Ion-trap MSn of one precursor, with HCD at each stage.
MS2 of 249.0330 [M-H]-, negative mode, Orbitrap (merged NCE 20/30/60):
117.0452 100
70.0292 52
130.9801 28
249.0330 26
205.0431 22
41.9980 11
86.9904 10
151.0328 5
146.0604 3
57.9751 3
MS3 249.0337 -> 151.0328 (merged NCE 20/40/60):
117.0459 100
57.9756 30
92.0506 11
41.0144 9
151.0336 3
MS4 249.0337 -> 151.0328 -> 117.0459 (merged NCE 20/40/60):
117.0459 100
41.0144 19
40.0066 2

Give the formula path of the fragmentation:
C11H9N2O3S- -(C4H2O3)-> C7H7N2S- -(H2S)-> C7H5N2-
Formula	C11H10N2O3S
Smiles	O=C(O)CC1SC(Nc2ccccc2)=NC1=O
Name	2-[4-oxo-2-(phenylimino)-1,3-thiazolidin-5-yl]acetic acid
